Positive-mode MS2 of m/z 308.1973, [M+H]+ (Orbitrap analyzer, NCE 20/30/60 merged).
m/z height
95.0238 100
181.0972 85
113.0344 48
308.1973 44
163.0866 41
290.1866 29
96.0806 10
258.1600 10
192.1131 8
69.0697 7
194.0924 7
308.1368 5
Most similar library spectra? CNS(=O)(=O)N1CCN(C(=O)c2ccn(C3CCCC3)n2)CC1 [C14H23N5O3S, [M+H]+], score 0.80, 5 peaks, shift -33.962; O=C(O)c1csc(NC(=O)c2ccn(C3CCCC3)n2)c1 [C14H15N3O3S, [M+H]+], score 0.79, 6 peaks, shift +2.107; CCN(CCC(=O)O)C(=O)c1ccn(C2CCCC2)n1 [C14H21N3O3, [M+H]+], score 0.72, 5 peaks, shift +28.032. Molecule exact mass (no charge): 307.1896. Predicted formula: C16H25N3O3. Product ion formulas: 290.1866 C16H24N3O2+, 258.1600 C15H20N3O+, 163.0866 C9H11N2O+, 96.0806 C6H10N+, 95.0238 C4H3N2O+. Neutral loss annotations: H2O (water) to 290.1866. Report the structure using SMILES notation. COCC1(O)CCN(C(=O)c2ccn(C3CCCC3)n2)CC1.
